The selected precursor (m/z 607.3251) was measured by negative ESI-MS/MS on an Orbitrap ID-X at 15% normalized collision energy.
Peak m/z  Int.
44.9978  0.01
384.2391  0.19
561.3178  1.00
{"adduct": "[M+HCOO]-", "formula": "C31H42N6O4", "precursor_ion": "C32H43N6O6-", "neutral_losses": "CH2O2 (formic acid from the adduct) to 561.3178", "name": "Tandutinib", "smiles": "c1nc(N2CCN(C(=O)Nc3ccc(OC(C)C)cc3)CC2)c2cc(OC)c(OCCCN3CCCCC3)cc2n1"}
